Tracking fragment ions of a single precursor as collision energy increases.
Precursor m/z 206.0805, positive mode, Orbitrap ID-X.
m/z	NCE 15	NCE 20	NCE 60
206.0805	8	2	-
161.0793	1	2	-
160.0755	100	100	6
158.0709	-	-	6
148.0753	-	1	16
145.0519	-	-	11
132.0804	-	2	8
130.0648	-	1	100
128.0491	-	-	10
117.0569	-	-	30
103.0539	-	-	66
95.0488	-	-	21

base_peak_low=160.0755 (C10H10NO+); base_peak_high=130.0648 (C9H8N+)
Which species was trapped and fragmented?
[M+H]+
What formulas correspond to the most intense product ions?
160.0755 C10H10NO+; 148.0753 C9H10NO+; 145.0519 C9H7NO+; 130.0648 C9H8N+; 117.0569 C8H7N+
What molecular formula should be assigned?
C11H11NO3
Report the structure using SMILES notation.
COc1cccc2[nH]cc(CC(=O)O)c12
